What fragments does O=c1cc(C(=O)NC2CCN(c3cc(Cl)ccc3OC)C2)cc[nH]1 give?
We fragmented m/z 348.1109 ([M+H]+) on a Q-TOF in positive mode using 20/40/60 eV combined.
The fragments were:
94.029 (4, C5H4NO+), 104.050 (5, C7H6N+), 122.024 (8, C6H4NO2+), 147.069 (4), 154.006 (16, C7H5ClNO+), 155.014 (10), 160.076 (5, C10H10NO+), 167.014 (19), 170.037 (10, C8H9ClNO+), 174.092 (3, C11H12NO+), 175.099 (3), 180.022 (2, C9H7ClNO+), 182.037 (3, C9H9ClNO+), 194.037 (14, C10H9ClNO+), 195.045 (15), 208.053 (3, C11H11ClNO+), 210.069 (28, C11H13ClNO+), 348.112 (100, C17H19ClN3O3+)
CCS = 184.8
